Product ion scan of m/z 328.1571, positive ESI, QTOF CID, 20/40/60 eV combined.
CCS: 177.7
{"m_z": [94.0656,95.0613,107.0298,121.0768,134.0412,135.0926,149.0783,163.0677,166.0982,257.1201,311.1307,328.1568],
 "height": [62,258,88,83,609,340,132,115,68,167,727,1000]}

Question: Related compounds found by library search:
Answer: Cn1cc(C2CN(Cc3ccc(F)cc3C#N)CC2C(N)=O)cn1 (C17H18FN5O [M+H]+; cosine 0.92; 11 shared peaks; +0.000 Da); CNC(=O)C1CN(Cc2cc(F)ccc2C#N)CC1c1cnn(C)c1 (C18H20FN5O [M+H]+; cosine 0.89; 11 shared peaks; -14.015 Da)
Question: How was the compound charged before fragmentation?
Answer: [M+H]+
Question: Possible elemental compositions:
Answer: C9H20ClF2N9 (0.0 ppm), C17H18FN5O (+0.9 ppm), C13H27Cl2N3O2 (+5.5 ppm), C14H22FN5OS (-9.4 ppm); 36 CHNOPSFCl formulas within 10 ppm
Question: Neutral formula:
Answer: C17H18FN5O
Question: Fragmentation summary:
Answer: 311.1307 C17H16FN4O+; 257.1201 C14H14FN4+; 166.0982 C8H12N3O+; 163.0677 C9H8FN2+; 134.0412 C8H5FN+; 107.0298 C7H4F+; 94.0656 C6H8N+
Question: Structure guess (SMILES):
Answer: Cn1cc(C2CN(Cc3cc(F)ccc3C#N)CC2C(N)=O)cn1
